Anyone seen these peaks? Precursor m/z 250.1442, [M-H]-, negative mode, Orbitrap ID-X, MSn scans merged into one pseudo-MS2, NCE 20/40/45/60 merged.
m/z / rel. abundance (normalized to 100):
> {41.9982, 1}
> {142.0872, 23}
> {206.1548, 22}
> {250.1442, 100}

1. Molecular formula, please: C14H21NO3
2. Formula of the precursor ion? C14H20NO3-
3. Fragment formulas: 206.1548 C13H20NO-; 142.0872 C7H12NO2-
4. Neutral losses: CO2 (carbon dioxide) to 206.1548
5. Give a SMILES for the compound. CC1(C(=O)O)CCCN(C(=O)C2CC=CCC2)C1
